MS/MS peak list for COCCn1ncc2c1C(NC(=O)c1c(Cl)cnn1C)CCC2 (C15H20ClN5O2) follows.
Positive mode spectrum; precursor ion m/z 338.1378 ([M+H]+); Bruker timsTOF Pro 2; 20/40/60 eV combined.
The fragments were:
(94.065,3)|(107.063,5)|(120.081,2)|(121.076,8)
(147.092,13)|(149.108,16)|(179.119,100)|(338.139,18)
Ion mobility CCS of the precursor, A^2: 178.3
